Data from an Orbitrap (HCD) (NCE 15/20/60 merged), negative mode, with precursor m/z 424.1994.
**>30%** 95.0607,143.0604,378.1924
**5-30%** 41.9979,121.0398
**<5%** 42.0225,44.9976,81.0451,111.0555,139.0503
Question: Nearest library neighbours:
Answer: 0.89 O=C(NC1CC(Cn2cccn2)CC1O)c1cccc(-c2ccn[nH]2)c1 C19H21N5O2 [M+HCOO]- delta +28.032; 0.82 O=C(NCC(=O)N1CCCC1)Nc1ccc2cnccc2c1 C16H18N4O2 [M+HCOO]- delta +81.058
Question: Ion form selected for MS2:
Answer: [M+HCOO]-
Question: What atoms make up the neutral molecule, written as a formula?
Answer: C21H25N5O2
Question: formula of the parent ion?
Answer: C22H26N5O4-
Question: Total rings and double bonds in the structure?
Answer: 12
Question: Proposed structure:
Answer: Cc1cc(CC(=O)NC2CC(Cn3ccnc3-c3ccccc3)CC2O)n[nH]1
